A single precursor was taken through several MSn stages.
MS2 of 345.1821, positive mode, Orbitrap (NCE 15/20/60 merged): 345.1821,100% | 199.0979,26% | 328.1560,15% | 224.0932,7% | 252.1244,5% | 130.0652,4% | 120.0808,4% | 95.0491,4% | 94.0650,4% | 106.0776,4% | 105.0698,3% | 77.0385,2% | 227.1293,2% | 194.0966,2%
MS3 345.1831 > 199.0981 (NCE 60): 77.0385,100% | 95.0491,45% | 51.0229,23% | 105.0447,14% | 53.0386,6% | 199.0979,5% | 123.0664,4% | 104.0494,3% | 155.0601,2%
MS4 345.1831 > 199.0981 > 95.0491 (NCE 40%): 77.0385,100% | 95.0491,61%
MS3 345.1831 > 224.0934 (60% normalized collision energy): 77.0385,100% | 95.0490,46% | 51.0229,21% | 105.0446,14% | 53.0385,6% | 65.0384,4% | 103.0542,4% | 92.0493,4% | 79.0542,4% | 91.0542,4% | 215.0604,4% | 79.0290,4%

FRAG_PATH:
C20H21N6+ -(C8H11N)-> C12H10N5+
adduct: [M+H]+
formula: C20H20N6
smiles: Cc1ccc(Nc2nc(Nc3ccccc3)c3cnn(C)c3n2)cc1C
